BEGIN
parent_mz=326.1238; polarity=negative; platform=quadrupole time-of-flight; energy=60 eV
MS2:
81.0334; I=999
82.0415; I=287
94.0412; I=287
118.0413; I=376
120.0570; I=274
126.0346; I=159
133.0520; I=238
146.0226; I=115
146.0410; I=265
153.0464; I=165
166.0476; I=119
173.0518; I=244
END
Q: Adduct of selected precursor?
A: [M-H]-
Q: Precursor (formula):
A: C14H15F3N5O-
Q: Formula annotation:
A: C14H16F3N5O
Q: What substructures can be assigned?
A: methoxy; tertiary amine; pyridine; pyrrolidine; trifluoromethyl
Q: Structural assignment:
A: COC1CC(c2ncn[nH]2)N(Cc2ccc(C(F)(F)F)cn2)C1
